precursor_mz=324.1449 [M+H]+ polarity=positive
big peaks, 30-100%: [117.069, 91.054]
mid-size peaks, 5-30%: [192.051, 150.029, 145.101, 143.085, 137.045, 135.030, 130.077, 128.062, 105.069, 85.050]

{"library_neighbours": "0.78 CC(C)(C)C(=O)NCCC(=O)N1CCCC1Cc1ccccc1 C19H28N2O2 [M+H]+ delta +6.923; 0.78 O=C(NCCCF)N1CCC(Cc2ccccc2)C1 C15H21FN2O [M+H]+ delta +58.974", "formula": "C17H17N5O2", "fragments": "192.051 C7H6N5O2+; 145.101 C11H13+; 143.085 C11H11+; 137.045 C5H5N4O+; 135.030 C5H3N4O+; 117.069 C9H9+; 105.069 C8H9+; 91.054 C7H7+", "rdbe": "12", "smiles": "O=C(c1cc(=O)n2[nH]cnc2n1)N1CCC(Cc2ccccc2)C1", "instrument": "Orbitrap ID-X", "collision_energy": "NCE 60"}
